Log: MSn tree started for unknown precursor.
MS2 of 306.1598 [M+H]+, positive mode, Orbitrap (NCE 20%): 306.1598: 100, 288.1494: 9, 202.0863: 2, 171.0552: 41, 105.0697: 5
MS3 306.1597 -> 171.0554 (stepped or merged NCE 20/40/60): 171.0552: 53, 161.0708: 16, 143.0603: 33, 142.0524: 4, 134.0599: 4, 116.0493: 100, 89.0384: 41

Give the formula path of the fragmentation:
C19H20N3O+ -(C9H13N)-> C10H7N2O+
Give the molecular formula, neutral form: C19H19N3O. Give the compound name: 2-amino-N-(2,4,6-trimethylphenyl)quinoline-3-carboxamide. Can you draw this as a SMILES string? Cc1cc(C)c(NC(=O)c2cc3ccccc3nc2N)c(C)c1.
